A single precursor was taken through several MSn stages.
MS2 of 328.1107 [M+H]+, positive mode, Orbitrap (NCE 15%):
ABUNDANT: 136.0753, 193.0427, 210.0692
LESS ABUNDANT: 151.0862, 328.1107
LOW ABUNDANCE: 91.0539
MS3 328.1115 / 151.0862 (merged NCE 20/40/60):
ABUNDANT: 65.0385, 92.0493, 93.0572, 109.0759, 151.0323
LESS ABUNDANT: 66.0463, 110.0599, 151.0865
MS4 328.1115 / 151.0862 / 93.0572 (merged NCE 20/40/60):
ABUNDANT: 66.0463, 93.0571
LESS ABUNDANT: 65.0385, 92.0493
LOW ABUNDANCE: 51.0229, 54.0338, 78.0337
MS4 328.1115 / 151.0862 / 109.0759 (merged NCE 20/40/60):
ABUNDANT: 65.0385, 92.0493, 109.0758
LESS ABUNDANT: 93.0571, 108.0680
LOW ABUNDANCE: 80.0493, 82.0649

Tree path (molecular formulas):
C17H18N3O2S+, minus C9H7NOS gives C8H11N2O+, minus C2H4NO gives C6H7N+
C17H18N3O2S+, minus C9H7NOS gives C8H11N2O+, minus C2H2O gives C6H9N2+
{"formula": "C17H17N3O2S", "smiles": "CC(=O)Nc1cccc(NC(=S)NC(=O)Cc2ccccc2)c1"}
